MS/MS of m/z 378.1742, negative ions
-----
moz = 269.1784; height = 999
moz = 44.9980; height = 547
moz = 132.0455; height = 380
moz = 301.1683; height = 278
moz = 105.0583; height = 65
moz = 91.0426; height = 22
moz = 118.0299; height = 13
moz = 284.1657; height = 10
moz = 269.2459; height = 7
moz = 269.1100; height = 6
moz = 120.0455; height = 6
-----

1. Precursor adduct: [M+HCOO]-
2. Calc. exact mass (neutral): 333.1763
3. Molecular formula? C19H27NO2S
4. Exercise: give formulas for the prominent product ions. 269.1784 C18H23NO-; 132.0455 C8H6NO-; 105.0583 C7H7N-
5. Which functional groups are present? amide, benzene ring
6. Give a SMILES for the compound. C[S+]([O-])Cc1cccc(NC(=O)C2CCC3CCCCC3C2)c1
7. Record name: N-[3-(methanesulfinylmethyl)phenyl]-decahydronaphthalene-2-carboxamide
8. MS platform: Orbitrap ID-X
9. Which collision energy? NCE 60
